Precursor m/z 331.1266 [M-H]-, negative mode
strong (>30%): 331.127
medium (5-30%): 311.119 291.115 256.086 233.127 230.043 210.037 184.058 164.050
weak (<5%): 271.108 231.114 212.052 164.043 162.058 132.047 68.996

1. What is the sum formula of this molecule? C15H19F3N2O3
2. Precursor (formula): C15H18F3N2O3-
3. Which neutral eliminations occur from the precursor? FH (hydrogen fluoride) to 311.119
4. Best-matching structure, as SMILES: C1CCC(CO)N1C(=O)NC(c1ccc(OC)cc1)C(F)(F)F
5. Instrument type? Bruker timsTOF Pro 2
6. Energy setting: 20 eV
7. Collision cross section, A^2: 185.2
